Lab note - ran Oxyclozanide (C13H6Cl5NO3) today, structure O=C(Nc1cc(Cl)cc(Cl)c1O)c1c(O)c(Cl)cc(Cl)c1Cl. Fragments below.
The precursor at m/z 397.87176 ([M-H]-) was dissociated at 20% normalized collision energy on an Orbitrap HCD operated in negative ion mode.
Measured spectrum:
mz <- c(397.86975, 379.85953, 361.89337, 201.94641, 194.91733, 175.96738)
intensity <- c(100, 9, 42, 29, 14, 7)
ion <- c("C13H5Cl5NO3-", "C13H3Cl5NO2-", "C13H4Cl4NO3-", "C7H2Cl2NO2-", "C6H2Cl3O-", "C6H4Cl2NO-")
